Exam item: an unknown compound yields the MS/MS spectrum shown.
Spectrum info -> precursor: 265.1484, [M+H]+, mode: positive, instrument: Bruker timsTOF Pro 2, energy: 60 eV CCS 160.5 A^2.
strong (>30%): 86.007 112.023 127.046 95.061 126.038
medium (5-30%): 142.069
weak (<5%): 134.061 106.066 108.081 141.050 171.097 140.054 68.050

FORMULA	C13H20N4S
SMILES	CC(NCc1cnc(C(C)(C)C)s1)c1cn[nH]c1
